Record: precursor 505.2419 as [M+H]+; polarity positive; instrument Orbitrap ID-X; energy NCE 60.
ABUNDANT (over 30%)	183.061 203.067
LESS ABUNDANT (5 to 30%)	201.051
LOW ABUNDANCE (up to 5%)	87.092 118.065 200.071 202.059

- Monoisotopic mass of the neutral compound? 504.2337
- Which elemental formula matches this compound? C29H30F2N4O2
- Major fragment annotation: 203.067 C13H9F2+; 201.051 C13H7F2+; 183.061 C13H8F+
- Which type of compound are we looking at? Diphenylmethanes
- Annotated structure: NC(CC(=O)N1CCN(C(c2ccc(F)cc2)c2ccc(F)cc2)CC1)C(=O)N1Cc2ccccc2C1
- Proposed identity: 1G244
